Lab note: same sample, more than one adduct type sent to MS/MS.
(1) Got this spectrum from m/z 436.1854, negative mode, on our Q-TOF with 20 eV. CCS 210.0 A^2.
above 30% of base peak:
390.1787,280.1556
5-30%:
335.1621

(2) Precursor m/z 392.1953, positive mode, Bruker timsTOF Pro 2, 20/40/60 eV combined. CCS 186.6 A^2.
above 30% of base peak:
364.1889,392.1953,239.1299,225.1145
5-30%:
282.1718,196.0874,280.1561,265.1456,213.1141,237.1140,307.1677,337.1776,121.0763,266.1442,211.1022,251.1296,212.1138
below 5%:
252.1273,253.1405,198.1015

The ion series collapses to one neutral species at 391.1872 from 436.1854 as [M+HCOO]-, 391.1880 from 392.1953 as [M+H]+.
1. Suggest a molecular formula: C19H21N9O
2. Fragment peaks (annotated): from the [M+H]+ precursor, 282.1718 C16H20N5+; 280.1561 C16H18N5+; 239.1299 C14H15N4+; 225.1145 C13H13N4+; 196.0874 C12H10N3+
3. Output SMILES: n1(CC(=O)N2CCN(c3nc(-c4cccnc4)nc4c3CCC4)CC2)cnnn1
